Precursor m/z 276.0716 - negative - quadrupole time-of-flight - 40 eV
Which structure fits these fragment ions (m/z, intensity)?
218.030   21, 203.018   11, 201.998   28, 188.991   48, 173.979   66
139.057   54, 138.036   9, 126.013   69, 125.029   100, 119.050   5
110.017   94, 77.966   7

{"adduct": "[M-H]-", "formula": "C11H16FNO4S", "smiles": "CCOc1cc(S(=O)(=O)NCC(C)O)ccc1F", "name": "3-ethoxy-4-fluoro-N-(2-hydroxypropyl)benzene-1-sulfonamide"}
